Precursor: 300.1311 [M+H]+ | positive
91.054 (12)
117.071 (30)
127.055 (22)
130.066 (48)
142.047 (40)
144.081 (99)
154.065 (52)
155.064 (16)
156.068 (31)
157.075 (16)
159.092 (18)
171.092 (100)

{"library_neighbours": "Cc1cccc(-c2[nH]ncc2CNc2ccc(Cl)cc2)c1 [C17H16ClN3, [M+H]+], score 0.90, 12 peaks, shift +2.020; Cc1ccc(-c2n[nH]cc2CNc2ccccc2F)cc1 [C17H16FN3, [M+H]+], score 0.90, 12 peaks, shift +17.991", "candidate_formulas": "C11H23ClFN3OS (+1.3 ppm), C17H15F2N3 (+1.4 ppm), C10H23FN3O2PS (+1.9 ppm), C13H24Cl2FNO (+6.4 ppm); 32 CHNOPSFCl formulas within 10 ppm", "formula": "C17H15F2N3", "precursor_ion": "C17H16F2N3+", "smiles": "Cc1cccc(-c2[nH]ncc2CNc2ccc(F)cc2F)c1", "name": "2,4-difluoro-N-{[5-(3-methylphenyl)-1H-pyrazol-4-yl]methyl}aniline", "instrument": "Bruker timsTOF Pro 2", "collision_energy": "40 eV", "ccs": "173.4"}
